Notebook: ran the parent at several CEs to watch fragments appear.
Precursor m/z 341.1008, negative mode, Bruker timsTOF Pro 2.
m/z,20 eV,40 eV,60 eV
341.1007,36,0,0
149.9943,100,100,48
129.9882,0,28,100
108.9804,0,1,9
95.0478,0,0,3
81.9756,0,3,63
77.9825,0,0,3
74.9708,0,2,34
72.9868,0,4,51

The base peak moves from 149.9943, C3H2F2N3S-, at the lowest energy to 129.9882, C3HFN3S-, at the highest.
ADDUCT: [M-H]-
FORMULA: C13H16F2N6OS
SMILES: Cc1c(NC(=O)Nc2nnc(C(F)F)s2)cnn1C1CCCC1
NAME: 3-(1-cyclopentyl-5-methyl-1H-pyrazol-4-yl)-1-[5-(difluoromethyl)-1,3,4-thiadiazol-2-yl]urea
